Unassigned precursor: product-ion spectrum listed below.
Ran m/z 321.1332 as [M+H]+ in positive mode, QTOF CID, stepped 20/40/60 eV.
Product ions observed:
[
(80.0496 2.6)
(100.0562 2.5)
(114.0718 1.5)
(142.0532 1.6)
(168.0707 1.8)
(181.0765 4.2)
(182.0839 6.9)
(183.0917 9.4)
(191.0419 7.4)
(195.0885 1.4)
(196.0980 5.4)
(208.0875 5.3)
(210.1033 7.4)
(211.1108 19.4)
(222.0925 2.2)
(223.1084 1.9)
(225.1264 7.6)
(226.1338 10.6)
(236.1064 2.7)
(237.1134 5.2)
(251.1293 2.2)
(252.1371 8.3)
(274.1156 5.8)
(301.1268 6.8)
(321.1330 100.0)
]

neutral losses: FH (hydrogen fluoride) to 301.1268
formula: C16H15F3N4
smiles: Cc1cc(N(C)C)n2nc(C(F)(F)F)c(-c3ccccc3)c2n1
name: N,N,5-trimethyl-3-phenyl-2-(trifluoromethyl)pyrazolo[1,5-a]pyrimidin-7-amine
